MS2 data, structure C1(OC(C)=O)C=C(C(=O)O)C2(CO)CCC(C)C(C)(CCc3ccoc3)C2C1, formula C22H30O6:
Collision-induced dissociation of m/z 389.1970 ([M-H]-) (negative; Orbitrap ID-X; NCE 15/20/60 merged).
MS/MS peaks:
(389.1943,14)(C22H29O6-) (329.1736,100)(C20H25O4-) (299.1635,33)(C19H23O3-) (255.1742,6)(C18H23O-) (59.0135,4)(C2H3O2-)
